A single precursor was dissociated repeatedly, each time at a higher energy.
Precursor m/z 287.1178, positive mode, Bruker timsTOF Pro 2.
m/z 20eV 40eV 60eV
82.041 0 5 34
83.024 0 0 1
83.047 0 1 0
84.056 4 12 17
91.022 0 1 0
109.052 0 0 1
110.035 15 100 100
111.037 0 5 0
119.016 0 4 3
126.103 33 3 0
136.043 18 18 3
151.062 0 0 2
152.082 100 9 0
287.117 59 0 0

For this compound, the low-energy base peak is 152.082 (C7H10N3O+) and the high-energy base peak is 110.035 (C4H4N3O+).
What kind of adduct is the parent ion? [M+H]+. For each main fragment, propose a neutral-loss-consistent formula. 152.082 C7H10N3O+, 136.043 C4H10NO2S+, 126.103 C6H12N3+, 110.035 C4H4N3O+, 84.056 C3H6N3+, 82.041 C3H4N3+. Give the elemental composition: C11H18N4O3S. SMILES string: CC(C)n1ccc(NC(=O)NC2CCS(=O)(=O)C2)n1.
